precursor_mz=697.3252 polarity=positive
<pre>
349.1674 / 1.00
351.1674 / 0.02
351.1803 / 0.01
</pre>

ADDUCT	[2M+H]+
NEUTRAL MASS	348.1586
FORMULA	C20H20N4O2
FRAGMENTS	349.1674 C20H21N4O2+
INSTRUMENT	Bruker timsTOF Pro 2
COLLISION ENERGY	40 eV
CCS	273.1
